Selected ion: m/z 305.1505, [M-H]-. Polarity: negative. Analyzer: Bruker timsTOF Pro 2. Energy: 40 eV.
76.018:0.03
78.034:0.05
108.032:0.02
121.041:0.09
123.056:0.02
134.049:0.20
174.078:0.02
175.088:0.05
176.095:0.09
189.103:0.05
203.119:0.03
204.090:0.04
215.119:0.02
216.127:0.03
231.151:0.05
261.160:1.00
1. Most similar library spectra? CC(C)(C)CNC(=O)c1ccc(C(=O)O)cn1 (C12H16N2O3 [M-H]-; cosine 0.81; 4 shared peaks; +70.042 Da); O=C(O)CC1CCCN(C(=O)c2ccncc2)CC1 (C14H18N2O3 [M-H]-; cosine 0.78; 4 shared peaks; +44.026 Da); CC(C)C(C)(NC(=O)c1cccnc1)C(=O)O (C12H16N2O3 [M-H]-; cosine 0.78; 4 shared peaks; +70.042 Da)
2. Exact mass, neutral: 306.1580
3. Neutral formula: C16H22N2O4
4. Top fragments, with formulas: 261.160 C15H21N2O2-; 176.095 C10H12N2O-; 134.049 C7H6N2O-
5. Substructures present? carboxylic acid, amide, pyridine
6. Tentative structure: O=C(NCC(C)(C)C1CCCCO1)c1ccc(C(=O)O)cn1
7. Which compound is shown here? 6-{[2-methyl-2-(oxan-2-yl)propyl]carbamoyl}pyridine-3-carboxylic acid
